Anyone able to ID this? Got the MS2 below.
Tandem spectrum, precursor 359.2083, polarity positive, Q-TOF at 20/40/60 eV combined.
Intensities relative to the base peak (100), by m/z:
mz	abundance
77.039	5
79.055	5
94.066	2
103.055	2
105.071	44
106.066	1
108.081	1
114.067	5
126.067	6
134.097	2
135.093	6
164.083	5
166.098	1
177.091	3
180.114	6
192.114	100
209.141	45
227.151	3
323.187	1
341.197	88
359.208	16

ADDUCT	[M+H]+
FORMULA	C19H26N4O3
SMILES	Cc1ccccc1CC(=O)NCC1CC(c2nn(C)c(=O)n2C)CC1O
